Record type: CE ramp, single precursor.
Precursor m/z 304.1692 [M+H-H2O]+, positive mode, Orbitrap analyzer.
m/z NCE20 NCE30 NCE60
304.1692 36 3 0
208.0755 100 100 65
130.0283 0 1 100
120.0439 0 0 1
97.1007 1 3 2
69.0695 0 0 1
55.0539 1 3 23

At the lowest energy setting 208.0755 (C14H10NO+) is the base peak; at the highest, 130.0283 (C8H4NO+) is.
fragments: 208.0755 C14H10NO+; 130.0283 C8H4NO+; 55.0539 C4H7+
formula: C21H23NO2
smiles: CC1CCC(N2C(=O)c3ccccc3C2(O)c2ccccc2)CC1
name: 3-hydroxy-2-(4-methylcyclohexyl)-3-phenyl-1-isoindolinone
